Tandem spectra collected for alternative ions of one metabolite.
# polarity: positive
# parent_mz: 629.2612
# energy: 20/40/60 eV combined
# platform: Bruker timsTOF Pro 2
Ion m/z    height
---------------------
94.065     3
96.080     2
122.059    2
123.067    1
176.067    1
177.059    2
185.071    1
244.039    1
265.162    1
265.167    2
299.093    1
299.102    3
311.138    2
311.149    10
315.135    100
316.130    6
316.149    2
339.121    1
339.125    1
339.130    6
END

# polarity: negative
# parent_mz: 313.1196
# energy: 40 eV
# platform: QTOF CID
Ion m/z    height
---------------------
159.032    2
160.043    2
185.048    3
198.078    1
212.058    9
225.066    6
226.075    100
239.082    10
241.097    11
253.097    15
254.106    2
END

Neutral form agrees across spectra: 314.1270 from 629.2612 as [2M+H]+, 314.1269 from 313.1196 as [M-H]-.
{"formula": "C17H18N2O4", "fragments": "from the [2M+H]+ precursor, 315.135 C17H19N2O4+", "name": "2-[2-(3-hydroxy-4-methoxyphenyl)ethenyl]-4-(propan-2-yl)pyrimidine-5-carboxylic acid", "smiles": "c1(OC)ccc(C=Cc2ncc(C(=O)O)c(C(C)C)n2)cc1O"}
